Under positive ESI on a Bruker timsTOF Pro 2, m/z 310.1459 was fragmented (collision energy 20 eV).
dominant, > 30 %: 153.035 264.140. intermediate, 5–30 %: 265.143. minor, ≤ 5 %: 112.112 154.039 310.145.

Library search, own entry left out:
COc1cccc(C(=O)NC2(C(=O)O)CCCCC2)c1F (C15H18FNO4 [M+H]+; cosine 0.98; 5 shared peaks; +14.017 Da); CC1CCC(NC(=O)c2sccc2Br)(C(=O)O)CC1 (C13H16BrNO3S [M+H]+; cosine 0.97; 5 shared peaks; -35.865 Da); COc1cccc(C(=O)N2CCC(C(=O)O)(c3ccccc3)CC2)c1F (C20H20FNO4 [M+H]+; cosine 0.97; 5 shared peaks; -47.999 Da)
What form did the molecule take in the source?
[M+H]+
Candidate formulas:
C16H20FNO4 (+3.2 ppm), C16H23NO3S (-4.0 ppm), C19H19NO3 (+6.9 ppm); 28 CHNOPSFCl formulas within 10 ppm
Candidate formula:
C16H20FNO4
What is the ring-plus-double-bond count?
7
Which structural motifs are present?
carboxylic acid, amide, methoxy, benzene ring, aryl fluoride
Deduced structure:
COc1cccc(C(=O)NC2(C(=O)O)CCC(C)CC2)c1F
